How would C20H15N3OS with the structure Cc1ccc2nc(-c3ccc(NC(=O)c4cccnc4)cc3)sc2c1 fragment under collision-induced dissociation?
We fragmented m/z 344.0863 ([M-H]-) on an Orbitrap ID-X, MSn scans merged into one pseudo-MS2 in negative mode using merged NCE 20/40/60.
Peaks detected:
peaks:
- [41.9980, 15, "CNO-"]
- [115.0303, 2]
- [118.0299, 5, "C7H4NO-"]
- [123.9988, 2]
- [143.0251, 4]
- [148.0226, 4, "C8H6NS-"]
- [237.0491, 3, "C14H9N2S-"]
- [239.0646, 7, "C14H11N2S-"]
- [240.0486, 11]
- [265.0438, 11, "C15H9N2OS-"]
- [344.0861, 100, "C20H14N3OS-"]
